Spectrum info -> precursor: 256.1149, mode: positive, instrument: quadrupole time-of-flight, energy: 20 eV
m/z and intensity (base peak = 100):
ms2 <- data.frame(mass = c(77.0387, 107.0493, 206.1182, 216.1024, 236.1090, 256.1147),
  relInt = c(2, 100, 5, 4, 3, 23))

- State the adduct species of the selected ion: [M+H]+
- What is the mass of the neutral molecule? 255.1071
- Which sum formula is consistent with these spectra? C13H15F2NO2
- Characteristic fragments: 77.0387 = phenyl
- Candidate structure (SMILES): CC1C(C(=O)N(C)Cc2cccc(O)c2)C1(F)F
